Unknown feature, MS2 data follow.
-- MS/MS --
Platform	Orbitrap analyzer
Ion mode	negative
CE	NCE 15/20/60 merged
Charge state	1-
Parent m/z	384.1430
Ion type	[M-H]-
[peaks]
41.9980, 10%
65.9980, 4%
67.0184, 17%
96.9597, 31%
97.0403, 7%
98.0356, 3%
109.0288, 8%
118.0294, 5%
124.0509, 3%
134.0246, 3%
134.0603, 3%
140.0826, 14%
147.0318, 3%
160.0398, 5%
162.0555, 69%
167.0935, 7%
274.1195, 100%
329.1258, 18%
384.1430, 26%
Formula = C17H19N7O4
Smiles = Cc1oc(-c2ccco2)nc1CC(=O)N1CCN(C(=O)Cn2cnnn2)CC1
